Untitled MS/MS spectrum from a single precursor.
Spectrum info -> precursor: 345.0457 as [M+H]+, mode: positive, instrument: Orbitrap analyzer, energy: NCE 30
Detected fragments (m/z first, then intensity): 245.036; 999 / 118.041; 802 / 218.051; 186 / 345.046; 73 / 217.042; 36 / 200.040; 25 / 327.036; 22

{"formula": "C17H13ClN2O2S", "smiles": "O=C(Nc1nccs1)c1ccc(COc2ccc(Cl)cc2)cc1"}
